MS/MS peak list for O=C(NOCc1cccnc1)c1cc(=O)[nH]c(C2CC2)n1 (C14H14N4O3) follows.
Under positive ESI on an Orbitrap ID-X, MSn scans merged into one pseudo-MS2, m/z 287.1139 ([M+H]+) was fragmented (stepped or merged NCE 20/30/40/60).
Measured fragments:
Peak m/z|Intensity
65.038|22
66.046|10
67.042|10
68.049|5
80.049|5
92.049|40
93.057|100
107.060|9
108.044|4
110.060|4
135.055|2
181.061|12
287.114|34
